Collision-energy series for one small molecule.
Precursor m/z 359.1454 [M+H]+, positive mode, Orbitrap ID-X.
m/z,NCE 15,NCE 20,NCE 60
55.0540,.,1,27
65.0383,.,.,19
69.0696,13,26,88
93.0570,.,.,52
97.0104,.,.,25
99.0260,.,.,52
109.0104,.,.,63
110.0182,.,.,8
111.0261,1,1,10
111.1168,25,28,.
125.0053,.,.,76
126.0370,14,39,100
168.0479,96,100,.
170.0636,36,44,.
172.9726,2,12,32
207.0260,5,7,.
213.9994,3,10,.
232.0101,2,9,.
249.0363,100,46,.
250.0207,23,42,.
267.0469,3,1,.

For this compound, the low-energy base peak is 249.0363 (C8H13N2O3S2+) and the high-energy base peak is 126.0370 (C6H8NS+).
What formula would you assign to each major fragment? 249.0363 C8H13N2O3S2+; 172.9726 C6H5O2S2+; 170.0636 C8H12NOS+; 168.0479 C8H10NOS+; 126.0370 C6H8NS+; 111.1168 C8H15+; 111.0261 C6H7S+; 109.0104 C6H5S+
Chemical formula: C16H26N2O3S2
Any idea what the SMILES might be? CC(=O)NCCc1ccc(S(=O)(=O)NC2CCCCCCC2)s1
